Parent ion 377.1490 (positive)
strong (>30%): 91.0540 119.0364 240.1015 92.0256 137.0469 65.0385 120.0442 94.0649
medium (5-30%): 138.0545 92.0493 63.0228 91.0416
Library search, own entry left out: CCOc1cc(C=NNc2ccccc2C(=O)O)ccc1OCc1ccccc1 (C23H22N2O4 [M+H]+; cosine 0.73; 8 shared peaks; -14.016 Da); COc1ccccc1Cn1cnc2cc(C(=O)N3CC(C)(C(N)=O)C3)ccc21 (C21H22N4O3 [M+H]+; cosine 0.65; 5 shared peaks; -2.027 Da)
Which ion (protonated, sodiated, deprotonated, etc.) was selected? [M+H]+
Determine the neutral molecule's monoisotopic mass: 376.1423
What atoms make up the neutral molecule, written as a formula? C22H20N2O4
What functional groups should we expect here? carboxylic acid; methoxy; aniline nitrogen; benzene ring
Inferred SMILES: COc1cc(C=NNc2ccccc2C(=O)O)ccc1OCc1ccccc1
Instrument: Orbitrap ID-X, MSn scans merged into one pseudo-MS2
Energy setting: NCE 20/30/40/60 merged
